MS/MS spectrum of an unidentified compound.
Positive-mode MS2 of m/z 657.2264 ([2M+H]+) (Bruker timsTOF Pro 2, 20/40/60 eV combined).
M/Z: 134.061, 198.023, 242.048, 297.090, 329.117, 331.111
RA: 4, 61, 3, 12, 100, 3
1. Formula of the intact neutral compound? C14H20N2O5S
2. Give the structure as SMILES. CNS(=O)(=O)c1ccc(C(=O)N2CCOC(COC)C2)cc1
